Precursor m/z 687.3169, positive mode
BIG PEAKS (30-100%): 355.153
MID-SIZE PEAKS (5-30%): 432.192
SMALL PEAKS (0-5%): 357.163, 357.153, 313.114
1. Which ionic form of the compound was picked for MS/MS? [2M+Na]+
2. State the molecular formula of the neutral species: C20H20N4O
3. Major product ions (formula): 355.153 C20H20N4NaO+
4. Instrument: Bruker timsTOF Pro 2
5. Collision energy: 20/40/60 eV combined
6. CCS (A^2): 271.9
